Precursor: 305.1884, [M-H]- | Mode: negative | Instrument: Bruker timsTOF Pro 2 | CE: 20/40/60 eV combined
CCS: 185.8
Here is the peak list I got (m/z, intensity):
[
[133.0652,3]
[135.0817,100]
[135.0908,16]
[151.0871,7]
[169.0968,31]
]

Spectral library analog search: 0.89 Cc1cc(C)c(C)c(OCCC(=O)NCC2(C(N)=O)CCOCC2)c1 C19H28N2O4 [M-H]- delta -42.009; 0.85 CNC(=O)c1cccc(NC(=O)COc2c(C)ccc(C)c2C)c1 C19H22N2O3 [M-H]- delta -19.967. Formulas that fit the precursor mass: C16H31ClO3 (-1.6 ppm), C17H26N2O3 (+4.4 ppm), C14H30N2O3S (-6.7 ppm), C14H28ClFN4 (-9.7 ppm); 15 CHNOPSFCl formulas within 10 ppm. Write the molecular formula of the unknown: C17H26N2O3. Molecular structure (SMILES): Cc1cc(C)c(C)c(OCCC(=O)NCC(C)(C)C(N)=O)c1. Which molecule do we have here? 2,2-dimethyl-3-[3-(2,3,5-trimethylphenoxy)propanamido]propanamide.
